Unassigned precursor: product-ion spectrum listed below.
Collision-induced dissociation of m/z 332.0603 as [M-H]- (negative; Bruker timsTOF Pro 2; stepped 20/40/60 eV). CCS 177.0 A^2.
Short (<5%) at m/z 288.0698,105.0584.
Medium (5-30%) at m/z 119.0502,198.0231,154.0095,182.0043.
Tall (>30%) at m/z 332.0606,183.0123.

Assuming [M-H]-, what neutral mass results? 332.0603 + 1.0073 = 333.0676 Da.
Mass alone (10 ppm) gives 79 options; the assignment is C16H15NO5S, error +1.4 ppm, RDBE 10.
Explaining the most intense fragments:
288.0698 C15H14NO3S-, loss of carbon dioxide (CO2)
198.0231 C8H8NO3S-, loss of C8H6O2
183.0123 C8H7O3S-, loss of C8H7NO2
182.0043 C8H6O3S-, loss of C8H8NO2
154.0095 C7H6O2S-, loss of C9H8NO3
119.0502 C8H7O-, loss of C8H7NO4S
Candidate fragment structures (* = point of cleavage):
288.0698 *c1cccc(NS(=O)(=O)c2ccc3c(c2)COC3)c1C
198.0231 *NS(=O)(=O)c1ccc2c(c1)COC2
183.0123 *S(=O)(=O)c1ccc2c(c1)COC2
182.0043 *S(=O)(=O)c1ccc2c(c1)COC2
Confirmed: S(=O)(=O)(Nc1cccc(C(=O)O)c1C)c1ccc2c(c1)COC2 (C16H15NO5S).
